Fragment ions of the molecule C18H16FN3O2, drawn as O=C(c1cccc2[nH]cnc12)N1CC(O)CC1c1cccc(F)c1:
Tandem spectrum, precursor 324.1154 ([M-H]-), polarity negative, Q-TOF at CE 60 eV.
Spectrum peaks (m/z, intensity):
# m/e|Abund|Ion
115.0308|16|
116.0385|60|C7H4N2-
117.0460|100|C7H5N2-
135.0619|4|C9H8F-
142.0414|21|C8H4N3-
145.0408|3|C8H5N2O-
156.0563|7|C9H6N3-
174.0668|3|C9H8N3O-
219.0567|2|
288.0935|4|C18H11FN3-
Collision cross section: 174.4
